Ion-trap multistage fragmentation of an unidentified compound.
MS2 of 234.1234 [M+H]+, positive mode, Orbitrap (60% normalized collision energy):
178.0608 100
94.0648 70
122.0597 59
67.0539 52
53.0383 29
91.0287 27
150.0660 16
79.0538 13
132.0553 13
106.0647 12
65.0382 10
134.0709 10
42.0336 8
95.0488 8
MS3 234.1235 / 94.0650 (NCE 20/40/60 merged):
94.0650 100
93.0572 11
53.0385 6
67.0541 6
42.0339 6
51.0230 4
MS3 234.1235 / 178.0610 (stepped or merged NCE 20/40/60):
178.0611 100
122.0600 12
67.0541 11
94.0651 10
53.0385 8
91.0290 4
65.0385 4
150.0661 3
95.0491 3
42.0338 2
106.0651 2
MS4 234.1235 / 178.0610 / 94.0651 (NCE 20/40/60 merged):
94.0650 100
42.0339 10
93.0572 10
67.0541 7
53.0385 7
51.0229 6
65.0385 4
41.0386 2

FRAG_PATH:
C12H16N3O2+, minus C4H8 gives C8H8N3O2+
1. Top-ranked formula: C12H15N3O2
2. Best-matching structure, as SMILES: CCC(C)n1ncc2c(C(=O)O)cc(C)nc21
3. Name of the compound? 1-(butan-2-yl)-6-methyl-1H-pyrazolo[3,4-b]pyridine-4-carboxylic acid
